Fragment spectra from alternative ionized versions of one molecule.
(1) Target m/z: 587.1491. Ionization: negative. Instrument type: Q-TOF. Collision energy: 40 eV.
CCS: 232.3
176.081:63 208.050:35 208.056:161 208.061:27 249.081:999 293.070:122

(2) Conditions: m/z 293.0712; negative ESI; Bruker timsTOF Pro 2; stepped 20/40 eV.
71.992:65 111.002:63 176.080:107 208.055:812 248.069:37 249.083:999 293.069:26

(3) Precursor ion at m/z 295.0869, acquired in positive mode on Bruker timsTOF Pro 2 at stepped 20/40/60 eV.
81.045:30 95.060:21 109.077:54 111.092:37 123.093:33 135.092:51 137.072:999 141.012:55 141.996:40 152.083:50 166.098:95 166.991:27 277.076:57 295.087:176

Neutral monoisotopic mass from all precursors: 294.0782 from 587.1491 as [2M-H]-, 294.0785 from 293.0712 as [M-H]-, 294.0796 from 295.0869 as [M+H]+.
Formula: C12H14N4O3S
Fragments: from the [2M-H]- precursor, 249.081 C11H13N4OS-
Smiles: CCc1cc(C(=O)NCc2nc(C(=O)O)cs2)n(C)n1
